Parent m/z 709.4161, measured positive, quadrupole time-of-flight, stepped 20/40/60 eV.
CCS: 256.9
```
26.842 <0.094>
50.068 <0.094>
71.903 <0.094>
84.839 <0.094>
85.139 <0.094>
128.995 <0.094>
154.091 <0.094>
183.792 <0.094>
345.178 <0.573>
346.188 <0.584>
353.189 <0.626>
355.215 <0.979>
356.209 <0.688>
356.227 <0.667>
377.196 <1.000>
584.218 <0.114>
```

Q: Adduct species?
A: [2M+H]+
Q: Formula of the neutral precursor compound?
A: C20H26N4O2
Q: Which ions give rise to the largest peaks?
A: 355.215 C20H27N4O2+
Q: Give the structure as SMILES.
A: CC(=O)NC(CC(=O)N1CCCC1c1c(C)n[nH]c1C)c1ccccc1
